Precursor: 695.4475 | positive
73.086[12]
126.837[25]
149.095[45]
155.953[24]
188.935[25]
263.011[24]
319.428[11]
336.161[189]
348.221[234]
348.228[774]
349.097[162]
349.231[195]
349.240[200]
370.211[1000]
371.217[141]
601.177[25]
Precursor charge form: [2M+H]+. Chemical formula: C19H29N3O3. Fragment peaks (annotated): 348.228 C19H30N3O3+; 149.095 C10H13O+. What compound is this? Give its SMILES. CNC(=O)CC1CCN(C(=O)NCCc2cc(C)ccc2OC)CC1. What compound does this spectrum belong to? N-[2-(2-methoxy-5-methylphenyl)ethyl]-4-[(methylcarbamoyl)methyl]piperidine-1-carboxamide. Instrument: Bruker timsTOF Pro 2. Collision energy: 20/40/60 eV combined. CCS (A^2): 248.8.
